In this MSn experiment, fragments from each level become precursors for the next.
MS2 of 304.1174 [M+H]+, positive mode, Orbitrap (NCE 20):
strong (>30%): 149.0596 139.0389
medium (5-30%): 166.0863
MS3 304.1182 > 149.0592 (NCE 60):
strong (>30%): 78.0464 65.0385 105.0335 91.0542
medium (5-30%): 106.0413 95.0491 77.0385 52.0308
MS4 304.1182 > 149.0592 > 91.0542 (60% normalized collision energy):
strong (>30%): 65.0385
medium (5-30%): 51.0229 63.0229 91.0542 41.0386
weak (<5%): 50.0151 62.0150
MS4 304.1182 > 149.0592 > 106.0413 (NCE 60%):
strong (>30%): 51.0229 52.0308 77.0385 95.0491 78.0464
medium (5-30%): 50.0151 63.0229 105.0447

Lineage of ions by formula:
C16H18NO5+ -(C7H9NO3)-> C9H9O2+ -(C2H2O2)-> C7H7+
C16H18NO5+ -(C7H9NO3)-> C9H9O2+ -(C2H3O)-> C7H6O+
Q: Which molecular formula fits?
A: C16H17NO5
Q: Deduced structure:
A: COc1ccc(C)cc1C(=O)NCc1cc(C(=O)O)c(C)o1
